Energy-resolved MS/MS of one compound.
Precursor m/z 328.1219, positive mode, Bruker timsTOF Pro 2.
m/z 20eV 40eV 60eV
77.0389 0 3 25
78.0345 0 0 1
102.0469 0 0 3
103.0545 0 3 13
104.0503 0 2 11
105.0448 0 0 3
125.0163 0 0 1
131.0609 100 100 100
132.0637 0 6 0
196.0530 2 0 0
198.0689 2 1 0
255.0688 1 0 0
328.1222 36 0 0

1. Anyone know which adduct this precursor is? [M+H]+
2. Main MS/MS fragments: 131.0609 C8H7N2+; 103.0545 C8H7+; 77.0389 C6H5+
3. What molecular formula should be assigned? C18H18ClN3O
4. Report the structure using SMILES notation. N1(Cc2ccc3cn[nH]c3c2)CCOC(c2cccc(Cl)c2)C1
